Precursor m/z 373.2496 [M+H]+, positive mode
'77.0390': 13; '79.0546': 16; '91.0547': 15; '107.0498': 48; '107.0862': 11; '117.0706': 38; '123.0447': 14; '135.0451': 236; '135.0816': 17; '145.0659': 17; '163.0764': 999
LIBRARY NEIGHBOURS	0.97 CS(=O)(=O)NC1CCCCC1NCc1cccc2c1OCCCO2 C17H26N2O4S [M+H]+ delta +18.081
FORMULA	C22H32N2O3
FRAGMENTS	163.0764 C10H11O2+; 135.0451 C8H7O2+; 117.0706 C9H9+; 107.0498 C7H7O+
SMILES	O=C(C1CCCCC1)N1CCC(NCc2cccc3c2OCCCO3)CC1
INSTRUMENT	Bruker timsTOF Pro 2
COLLISION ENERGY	40 eV
CCS	193.9
